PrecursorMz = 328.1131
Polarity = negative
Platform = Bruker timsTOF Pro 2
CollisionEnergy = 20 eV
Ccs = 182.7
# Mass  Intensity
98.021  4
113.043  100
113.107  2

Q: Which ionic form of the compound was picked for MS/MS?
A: [M-H]-
Q: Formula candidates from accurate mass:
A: C17H19N3O2S (+1.8 ppm), C9H23N5O4S2 (+3.7 ppm), C12H20ClN7S (+4.4 ppm); 54 CHNOPSFCl formulas within 10 ppm
Q: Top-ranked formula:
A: C17H19N3O2S
Q: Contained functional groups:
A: amide, benzene ring, furan
Q: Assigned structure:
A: CC(NC(=O)c1snnc1C(C)(C)C)c1cc2ccccc2o1
